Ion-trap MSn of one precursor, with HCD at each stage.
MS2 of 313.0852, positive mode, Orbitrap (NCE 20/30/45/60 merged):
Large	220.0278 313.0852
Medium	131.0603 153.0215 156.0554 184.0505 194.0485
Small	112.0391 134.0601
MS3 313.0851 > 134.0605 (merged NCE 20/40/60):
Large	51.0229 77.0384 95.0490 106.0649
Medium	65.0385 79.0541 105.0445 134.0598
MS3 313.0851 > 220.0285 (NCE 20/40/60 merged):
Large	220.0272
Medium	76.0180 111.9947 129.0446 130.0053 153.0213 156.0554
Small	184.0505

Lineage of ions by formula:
C16H14ClN4O+ -(C6H7N)-> C10H7ClN3O+
adduct	[M+H]+
formula	C16H13ClN4O
smiles	Cc1c(C(=O)Nc2ccccc2)cnn1-c1cccnc1Cl
